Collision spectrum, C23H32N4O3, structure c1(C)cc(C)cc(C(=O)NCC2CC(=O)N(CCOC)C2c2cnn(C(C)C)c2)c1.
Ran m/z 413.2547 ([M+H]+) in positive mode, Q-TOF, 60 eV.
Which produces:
190.099 220 C10H12N3O+
161.108 305 C10H13N2+
154.087 333 C8H12NO2+
149.108 149 C9H13N2+
147.058 464 C8H7N2O+
135.056 153 C7H7N2O+
133.066 419 C9H9O+
121.077 252 C7H9N2+
119.061 999 C7H7N2+
107.061 722 C6H7N2+
105.071 356 C8H9+
80.051 153 C5H6N+
Ion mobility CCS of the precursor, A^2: 206.2
